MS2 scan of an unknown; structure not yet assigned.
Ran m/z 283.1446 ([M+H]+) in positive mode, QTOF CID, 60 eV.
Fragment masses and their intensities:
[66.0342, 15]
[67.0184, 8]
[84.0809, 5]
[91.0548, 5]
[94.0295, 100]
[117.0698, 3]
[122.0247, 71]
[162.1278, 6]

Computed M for [M+H]+: 283.1446 - 1.0073 = 282.1373
Accurate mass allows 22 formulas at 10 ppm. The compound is C17H18N2O2 (+1.8 ppm, 10 rings plus double bonds).
Major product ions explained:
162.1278 C11H16N+, loss of C6H3NO2
122.0247 C6H4NO2+, loss of C11H15N
94.0295 C5H4NO+, loss of C12H15NO
91.0548 C7H7+, loss of C10H12N2O2; benzyl/tropylium
84.0809 C5H10N+, loss of C12H9NO2; tetrahydropyridinium (piperidine type)
67.0184 C4H3O+, loss of C13H16N2O
66.0342 C4H4N+, loss of C13H15NO2
Substructures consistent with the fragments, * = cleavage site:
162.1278 *N1CCC(c2ccccc2)CC1
122.0247 *C(=O)c1cccnc1O
94.0295 *c1cccnc1O
91.0548 *C(*)c1ccccc1
Compound: O=C(c1cccnc1O)N1CCC(c2ccccc2)CC1; Formula: C17H18N2O2
